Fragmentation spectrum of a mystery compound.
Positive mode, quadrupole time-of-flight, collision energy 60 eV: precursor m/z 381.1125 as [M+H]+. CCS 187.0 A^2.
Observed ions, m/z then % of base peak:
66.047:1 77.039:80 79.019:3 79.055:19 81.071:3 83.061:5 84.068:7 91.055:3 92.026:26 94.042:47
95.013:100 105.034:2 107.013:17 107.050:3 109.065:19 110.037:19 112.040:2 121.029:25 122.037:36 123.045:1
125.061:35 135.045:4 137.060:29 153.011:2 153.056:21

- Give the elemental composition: C17H20N2O6S
- Structure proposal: COc1ccc(S(=O)(=O)N2CCN(C(=O)c3ccco3)CC2)cc1OC
